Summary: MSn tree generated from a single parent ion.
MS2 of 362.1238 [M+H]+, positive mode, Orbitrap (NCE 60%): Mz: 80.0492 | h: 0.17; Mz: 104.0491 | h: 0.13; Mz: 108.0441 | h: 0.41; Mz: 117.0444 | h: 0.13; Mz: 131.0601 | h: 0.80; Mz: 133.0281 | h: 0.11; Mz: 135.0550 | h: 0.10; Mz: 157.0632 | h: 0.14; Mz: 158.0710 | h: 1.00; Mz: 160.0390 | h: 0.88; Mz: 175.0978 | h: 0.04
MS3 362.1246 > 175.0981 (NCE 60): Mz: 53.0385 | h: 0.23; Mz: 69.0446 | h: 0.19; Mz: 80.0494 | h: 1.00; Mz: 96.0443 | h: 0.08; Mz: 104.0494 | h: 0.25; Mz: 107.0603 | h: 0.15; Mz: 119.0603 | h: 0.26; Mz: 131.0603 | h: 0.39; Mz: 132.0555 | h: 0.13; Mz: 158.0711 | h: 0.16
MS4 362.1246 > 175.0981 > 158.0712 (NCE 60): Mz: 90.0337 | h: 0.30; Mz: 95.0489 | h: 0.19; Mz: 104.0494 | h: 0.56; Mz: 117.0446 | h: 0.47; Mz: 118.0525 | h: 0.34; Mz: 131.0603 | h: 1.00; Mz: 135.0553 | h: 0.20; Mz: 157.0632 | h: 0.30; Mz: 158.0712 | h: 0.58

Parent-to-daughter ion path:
C19H16N5O3+ -(C10H5NO3)-> C9H11N4+ -(H3N)-> C9H8N3+
formula	C19H15N5O3
smiles	O=C(CN1C(=O)c2ccccc2C1=O)NCc1cccnc1-n1ccnc1
